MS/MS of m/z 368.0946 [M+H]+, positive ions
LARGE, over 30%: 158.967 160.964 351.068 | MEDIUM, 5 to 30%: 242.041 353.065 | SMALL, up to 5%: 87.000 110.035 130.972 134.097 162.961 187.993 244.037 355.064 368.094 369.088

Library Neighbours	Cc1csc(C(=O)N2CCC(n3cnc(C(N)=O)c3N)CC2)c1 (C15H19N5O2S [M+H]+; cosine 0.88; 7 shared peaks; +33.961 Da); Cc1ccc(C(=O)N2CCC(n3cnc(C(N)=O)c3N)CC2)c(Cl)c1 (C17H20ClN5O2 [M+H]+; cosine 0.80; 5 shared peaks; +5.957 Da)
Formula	C15H18ClN5O2S
Neutral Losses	H3N (ammonia) to 351.068
Smiles	Cc1csc(C(=O)N2CCC(n3cnc(C(N)=O)c3N)CC2)c1Cl
Instrument	Bruker timsTOF Pro 2
Collision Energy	20/40/60 eV combined
Ccs	187.7
